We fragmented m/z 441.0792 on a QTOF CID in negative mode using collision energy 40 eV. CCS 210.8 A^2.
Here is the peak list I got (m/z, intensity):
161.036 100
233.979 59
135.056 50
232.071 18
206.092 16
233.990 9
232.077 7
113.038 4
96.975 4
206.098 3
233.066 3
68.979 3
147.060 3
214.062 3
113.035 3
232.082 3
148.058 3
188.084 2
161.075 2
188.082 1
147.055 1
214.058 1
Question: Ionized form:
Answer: [M-H]-
Question: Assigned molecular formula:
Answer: C21H19ClN4O3S
Question: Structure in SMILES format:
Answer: NC(=O)CCNC(=O)c1cccc(NC(=O)Cc2csc(-c3ccccc3Cl)n2)c1
